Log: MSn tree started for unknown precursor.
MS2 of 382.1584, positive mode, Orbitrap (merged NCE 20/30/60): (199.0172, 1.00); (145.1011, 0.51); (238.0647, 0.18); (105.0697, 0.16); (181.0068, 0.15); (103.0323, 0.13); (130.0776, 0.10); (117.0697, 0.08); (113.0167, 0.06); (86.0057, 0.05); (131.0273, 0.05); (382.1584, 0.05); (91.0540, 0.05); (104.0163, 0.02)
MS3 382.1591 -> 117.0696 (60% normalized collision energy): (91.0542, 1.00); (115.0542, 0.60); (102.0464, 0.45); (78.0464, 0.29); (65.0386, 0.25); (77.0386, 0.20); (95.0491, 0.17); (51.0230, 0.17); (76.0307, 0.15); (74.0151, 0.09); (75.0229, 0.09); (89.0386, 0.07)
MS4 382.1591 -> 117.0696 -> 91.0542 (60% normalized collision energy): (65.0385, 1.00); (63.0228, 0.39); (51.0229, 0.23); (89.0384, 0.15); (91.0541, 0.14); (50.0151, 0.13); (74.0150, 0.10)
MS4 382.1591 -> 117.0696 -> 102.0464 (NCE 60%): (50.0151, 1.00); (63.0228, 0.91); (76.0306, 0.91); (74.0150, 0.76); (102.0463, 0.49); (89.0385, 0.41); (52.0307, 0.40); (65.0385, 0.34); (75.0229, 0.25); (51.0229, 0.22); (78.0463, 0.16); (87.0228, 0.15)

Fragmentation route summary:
C21H24N3O2S+ -(C12H15N3O2S)-> C9H9+ -(C2H2)-> C7H7+
C21H24N3O2S+ -(C12H15N3O2S)-> C9H9+ -(CH3)-> C8H6+
ADDUCT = [M+H]+
FORMULA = C21H23N3O2S
SMILES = Cc1ccccc1C1CC(N(C(=O)c2cnc3n(c2=O)CCS3)C2CC2)C1
